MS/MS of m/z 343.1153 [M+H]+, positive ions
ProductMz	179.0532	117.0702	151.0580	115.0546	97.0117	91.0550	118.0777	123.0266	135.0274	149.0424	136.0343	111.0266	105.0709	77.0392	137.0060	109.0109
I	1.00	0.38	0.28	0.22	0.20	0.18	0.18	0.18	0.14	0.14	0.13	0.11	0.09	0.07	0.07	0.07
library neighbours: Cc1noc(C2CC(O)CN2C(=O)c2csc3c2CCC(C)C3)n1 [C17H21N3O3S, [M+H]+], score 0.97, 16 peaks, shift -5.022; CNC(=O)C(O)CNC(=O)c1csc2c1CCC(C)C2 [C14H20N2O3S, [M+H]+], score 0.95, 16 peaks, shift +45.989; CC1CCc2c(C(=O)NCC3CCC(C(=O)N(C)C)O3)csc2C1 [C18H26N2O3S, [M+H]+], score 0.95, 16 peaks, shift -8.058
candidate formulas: C15H22N2O3S2 (+2.5 ppm), C13H24FO5PS (+4.1 ppm), C17H21Cl2FN2 (+4.2 ppm), C11H20ClFN4O5 (-7.6 ppm), C14H21F3O4S (-9.5 ppm); 83 CHNOPSFCl formulas within 10 ppm
formula: C15H22N2O3S2
precursor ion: C15H23N2O3S2+
fragments: 179.0532 C10H11OS+; 151.0580 C9H11S+; 149.0424 C9H9S+; 136.0343 C8H8S+; 135.0274 C8H7S+; 123.0266 C7H7S+; 111.0266 C6H7S+; 97.0117 C5H5S+
groups: amide; sulfonamide; piperidine; thiophene
smiles: CC1CCc2c(C(=O)N3CCC(S(N)(=O)=O)CC3)csc2C1
instrument: Bruker timsTOF Pro 2
collision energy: 60 eV
ccs: 180.5
